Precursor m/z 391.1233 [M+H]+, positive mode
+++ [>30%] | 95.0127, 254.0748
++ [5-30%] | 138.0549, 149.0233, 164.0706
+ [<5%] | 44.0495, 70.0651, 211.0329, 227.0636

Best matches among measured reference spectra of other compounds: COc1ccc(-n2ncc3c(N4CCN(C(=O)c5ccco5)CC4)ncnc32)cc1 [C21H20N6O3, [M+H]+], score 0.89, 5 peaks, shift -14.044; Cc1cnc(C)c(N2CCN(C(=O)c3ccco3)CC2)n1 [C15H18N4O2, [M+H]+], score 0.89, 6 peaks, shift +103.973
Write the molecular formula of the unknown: C21H18N4O2S
Interpreted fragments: 254.0748 C14H12N3S+; 164.0706 C9H10NO2+; 95.0127 C5H3O2+
Detected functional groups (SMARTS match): amide; benzene ring; piperazine; furan; thiophene; pyrimidine
Elucidated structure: O=C(c1ccco1)N1CCN(c2ncnc3scc(-c4ccccc4)c23)CC1
Instrument: Orbitrap ID-X
Collision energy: NCE 60%
